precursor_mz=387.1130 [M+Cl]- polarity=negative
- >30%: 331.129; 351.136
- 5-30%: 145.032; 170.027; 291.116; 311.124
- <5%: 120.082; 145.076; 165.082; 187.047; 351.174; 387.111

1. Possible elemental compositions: C15H23F3N2O2S (+1.0 ppm), C11H25N6O3PS (-3.0 ppm), C11H23F3N2O7 (-6.1 ppm), C14H21N6O3P (+6.6 ppm), C25H20O2 (-7.8 ppm); 74 CHNOPSFCl formulas within 10 ppm
2. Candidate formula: C15H23F3N2O2S
3. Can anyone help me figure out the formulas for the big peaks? 351.136 C15H22F3N2O2S-; 331.129 C15H21F2N2O2S-; 311.124 C15H20FN2O2S-; 170.027 C7H8NO2S-; 145.032 C6H9O2S-
4. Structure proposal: N#CC1(CS(=O)(=O)NC2CCCCC2CC(F)(F)F)CCCC1
5. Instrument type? Bruker timsTOF Pro 2
6. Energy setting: stepped 20/40/60 eV
7. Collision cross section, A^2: 261.8
